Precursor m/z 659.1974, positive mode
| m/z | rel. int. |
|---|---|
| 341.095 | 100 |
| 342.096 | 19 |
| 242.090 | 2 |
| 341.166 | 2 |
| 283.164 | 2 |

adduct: [2M+Na]+
formula: C16H18N2O3S
instrument: Bruker timsTOF Pro 2
collision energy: 60 eV
ccs: 252.1
